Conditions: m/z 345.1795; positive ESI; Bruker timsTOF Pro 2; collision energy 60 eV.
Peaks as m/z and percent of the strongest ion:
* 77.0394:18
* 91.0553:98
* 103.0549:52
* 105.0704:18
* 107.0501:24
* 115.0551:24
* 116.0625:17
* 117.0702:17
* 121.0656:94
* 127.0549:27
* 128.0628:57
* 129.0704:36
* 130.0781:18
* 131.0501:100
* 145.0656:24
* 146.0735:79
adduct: [M+H]+
neutral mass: 344.1712
precursor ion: C17H24F3N2O2+
fragments: 130.0781 C10H10+, 129.0704 C10H9+, 117.0702 C9H9+, 116.0625 C9H8+, 105.0704 C8H9+
formula: C17H23F3N2O2
groups: amide, methoxy, tertiary amine, benzene ring, trifluoromethyl
name: N-methyl-2-{methyl[(1r,3r)-3-(3-methoxyphenyl)cyclobutyl]amino}-N-(2,2,2-trifluoroethyl)acetamide
smiles: COc1cccc(C2CC(N(C)CC(=O)N(C)CC(F)(F)F)C2)c1
